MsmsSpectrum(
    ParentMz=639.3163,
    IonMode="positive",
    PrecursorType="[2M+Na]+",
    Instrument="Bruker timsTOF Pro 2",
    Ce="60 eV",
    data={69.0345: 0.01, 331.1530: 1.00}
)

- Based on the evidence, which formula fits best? C18H20N4O
- Key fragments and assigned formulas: 331.1530 C18H20N4NaO+
- What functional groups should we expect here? amide, benzene ring, indole, pyrrolidine, pyrazole
- In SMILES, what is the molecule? c1cccc2c1cc(C(=O)N1CCCC1Cn1cccn1)n2C
